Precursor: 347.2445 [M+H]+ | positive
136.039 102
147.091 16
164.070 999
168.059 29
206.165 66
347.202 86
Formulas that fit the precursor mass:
C19H30N4O2 (+1.0 ppm), C9H28F2N10O2 (+2.2 ppm), C16H31FN4O3 (-2.3 ppm), C18H35ClN2O2 (-4.3 ppm); 10 CHNOPSFCl formulas within 5 ppm
From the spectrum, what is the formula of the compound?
C19H30N4O2
Instrument:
Orbitrap ID-X
Collision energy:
NCE 45%
